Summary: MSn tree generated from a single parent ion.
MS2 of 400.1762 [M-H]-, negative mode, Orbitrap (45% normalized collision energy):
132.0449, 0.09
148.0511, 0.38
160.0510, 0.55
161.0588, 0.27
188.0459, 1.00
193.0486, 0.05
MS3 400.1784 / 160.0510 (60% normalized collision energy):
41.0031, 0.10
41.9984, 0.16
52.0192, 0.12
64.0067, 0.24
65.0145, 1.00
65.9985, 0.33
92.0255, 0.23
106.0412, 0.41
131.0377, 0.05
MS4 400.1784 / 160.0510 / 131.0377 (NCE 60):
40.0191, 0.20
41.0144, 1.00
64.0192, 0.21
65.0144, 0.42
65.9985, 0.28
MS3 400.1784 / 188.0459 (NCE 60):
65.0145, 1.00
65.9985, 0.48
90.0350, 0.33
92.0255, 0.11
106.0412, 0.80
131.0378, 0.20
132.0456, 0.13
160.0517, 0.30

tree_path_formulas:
C23H22N5O2-, minus C15H16N2O gives C8H6N3O-, minus HN2 gives C8H5NO-
C23H22N5O2-, minus C14H16N2 gives C9H6N3O2-
1. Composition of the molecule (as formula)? C23H23N5O2
2. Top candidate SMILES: Cc1nc2cc[nH]n2c(=O)c1CC(=O)N(Cc1ccccc1)C(C)c1ccccn1
